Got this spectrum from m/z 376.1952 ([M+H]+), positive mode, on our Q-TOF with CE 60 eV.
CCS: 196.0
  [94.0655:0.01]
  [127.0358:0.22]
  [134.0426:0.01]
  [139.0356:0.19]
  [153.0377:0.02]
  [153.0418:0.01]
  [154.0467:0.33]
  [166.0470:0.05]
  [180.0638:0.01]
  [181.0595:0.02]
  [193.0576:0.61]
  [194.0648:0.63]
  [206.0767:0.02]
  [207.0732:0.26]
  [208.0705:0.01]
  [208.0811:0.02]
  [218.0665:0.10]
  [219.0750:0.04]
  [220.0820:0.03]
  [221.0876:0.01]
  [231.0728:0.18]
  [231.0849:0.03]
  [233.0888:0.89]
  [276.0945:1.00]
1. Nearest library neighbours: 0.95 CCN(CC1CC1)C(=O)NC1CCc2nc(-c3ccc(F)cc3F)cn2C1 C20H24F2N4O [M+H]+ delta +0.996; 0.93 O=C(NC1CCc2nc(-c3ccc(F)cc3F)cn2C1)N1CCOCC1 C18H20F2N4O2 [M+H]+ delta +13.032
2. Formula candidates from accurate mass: C19H23F2N5O (+2.3 ppm), C15H31F2NO5S (-3.1 ppm), C20H32Cl2FN (-4.4 ppm), C16H30ClN5OS (+5.2 ppm); 58 CHNOPSFCl formulas within 10 ppm
3. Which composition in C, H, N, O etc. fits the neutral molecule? C19H23F2N5O
4. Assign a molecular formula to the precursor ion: C19H24F2N5O+
5. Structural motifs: primary amine, urea, benzene ring, imidazole, aryl fluoride
6. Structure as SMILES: NCC1CC(NC(=O)NC2CCc3nc(-c4ccc(F)cc4F)cn3C2)C1
